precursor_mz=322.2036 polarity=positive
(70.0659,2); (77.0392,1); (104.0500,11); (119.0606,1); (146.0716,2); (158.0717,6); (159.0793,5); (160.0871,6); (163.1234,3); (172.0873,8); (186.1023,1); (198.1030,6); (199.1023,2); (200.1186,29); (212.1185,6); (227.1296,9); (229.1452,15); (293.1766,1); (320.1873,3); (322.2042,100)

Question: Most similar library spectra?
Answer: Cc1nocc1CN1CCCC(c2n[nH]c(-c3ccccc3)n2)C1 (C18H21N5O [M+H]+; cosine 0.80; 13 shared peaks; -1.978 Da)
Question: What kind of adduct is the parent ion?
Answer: [M+H]+
Question: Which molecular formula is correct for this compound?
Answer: C19H23N5
Question: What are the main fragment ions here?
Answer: 229.1452 C13H17N4+, 227.1296 C13H15N4+, 212.1185 C13H14N3+, 200.1186 C12H14N3+, 198.1030 C12H12N3+, 172.0873 C10H10N3+, 160.0871 C9H10N3+, 104.0500 C7H6N+
Question: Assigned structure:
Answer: n1c(C2CCCN(C3CCC(C#N)C3)C2)n[nH]c1-c1ccccc1
Question: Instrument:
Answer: Bruker timsTOF Pro 2
Question: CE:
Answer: 20/40/60 eV combined
